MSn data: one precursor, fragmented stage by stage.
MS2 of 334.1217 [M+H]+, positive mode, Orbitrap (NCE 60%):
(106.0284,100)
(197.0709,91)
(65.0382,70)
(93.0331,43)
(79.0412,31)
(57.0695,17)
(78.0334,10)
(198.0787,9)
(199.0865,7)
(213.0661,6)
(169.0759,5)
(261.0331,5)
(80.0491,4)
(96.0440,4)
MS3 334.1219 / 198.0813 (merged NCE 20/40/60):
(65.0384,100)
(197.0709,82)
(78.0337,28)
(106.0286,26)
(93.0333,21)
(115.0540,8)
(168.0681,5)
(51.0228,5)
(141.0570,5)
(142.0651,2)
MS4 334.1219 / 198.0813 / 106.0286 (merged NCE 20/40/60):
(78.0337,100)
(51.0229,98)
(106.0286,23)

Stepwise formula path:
C16H20N3O3S+, minus C7H6NO2 gives C9H14N2OS+, minus C3H10NS gives C6H4NO+
{"formula": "C16H19N3O3S", "smiles": "CC(C)(C)NS(=O)(=O)c1ccc(NC(=O)c2ccncc2)cc1"}
